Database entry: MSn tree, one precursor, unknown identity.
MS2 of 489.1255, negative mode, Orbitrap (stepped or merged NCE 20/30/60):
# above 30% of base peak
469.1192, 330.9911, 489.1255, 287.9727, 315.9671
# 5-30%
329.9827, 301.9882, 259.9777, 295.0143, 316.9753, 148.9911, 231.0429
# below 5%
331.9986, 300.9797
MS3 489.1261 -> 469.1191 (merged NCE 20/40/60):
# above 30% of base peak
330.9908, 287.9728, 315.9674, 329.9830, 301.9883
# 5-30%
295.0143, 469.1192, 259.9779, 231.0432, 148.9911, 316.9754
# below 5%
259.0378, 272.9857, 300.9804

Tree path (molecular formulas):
C24H24Cl2FN4O2- -(FH)-> C24H23Cl2N4O2-
- Selected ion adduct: [M-H]-
- Give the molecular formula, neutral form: C24H25Cl2FN4O2
- What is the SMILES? c1c(OC)c(OCC2CC3CN(C)CC3C2)cc2ncnc(Nc3ccc(Cl)c(Cl)c3F)c12
- Which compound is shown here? Tesevatinib
